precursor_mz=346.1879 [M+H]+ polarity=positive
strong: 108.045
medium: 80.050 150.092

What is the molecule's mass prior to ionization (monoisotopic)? 345.1801. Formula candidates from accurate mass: C11H29Cl2N7O (-1.3 ppm), C17H23N5O3 (+1.5 ppm), C13H27F3N3O2P (+3.8 ppm), C14H29F2NO4S (+6.0 ppm); 37 CHNOPSFCl formulas within 10 ppm. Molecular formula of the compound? C17H23N5O3. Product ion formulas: 150.092 C9H12NO+; 108.045 C6H6NO+; 80.050 C5H6N+. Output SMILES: C1C2COCC2(c2nnc(N)o2)CN1C(=O)c1ccn(C(C)C)c1C. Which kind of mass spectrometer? Bruker timsTOF Pro 2. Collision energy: 60 eV. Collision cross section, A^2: 182.9.
